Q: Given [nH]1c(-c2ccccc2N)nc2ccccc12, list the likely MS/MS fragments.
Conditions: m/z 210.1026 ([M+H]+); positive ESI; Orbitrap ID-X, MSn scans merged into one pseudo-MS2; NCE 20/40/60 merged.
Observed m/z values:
strong (>30%): 210.1025 [C13H12N3+]
medium (5-30%): 65.0384 92.0493 [C6H6N+] 169.0760 183.0916 193.0759 [C13H9N2+]
weak (<5%): 93.0571 [C6H7N+] 168.0682 181.0760 182.0838 192.0681 [C13H8N2+]
